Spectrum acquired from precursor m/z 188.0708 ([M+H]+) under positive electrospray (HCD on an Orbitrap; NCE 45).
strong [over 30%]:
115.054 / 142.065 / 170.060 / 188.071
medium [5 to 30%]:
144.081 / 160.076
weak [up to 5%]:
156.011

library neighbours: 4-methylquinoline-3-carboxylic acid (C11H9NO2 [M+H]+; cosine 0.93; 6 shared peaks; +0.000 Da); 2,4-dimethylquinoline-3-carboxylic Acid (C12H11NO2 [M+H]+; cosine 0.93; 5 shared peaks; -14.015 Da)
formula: C11H9NO2
neutral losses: H2O (water) to 170.060; CO (carbon monoxide) to 160.076; CH2O2 (formic acid (or H2O + CO)) to 142.065
smiles: Cc1ccc2cccc(C(=O)O)c2n1
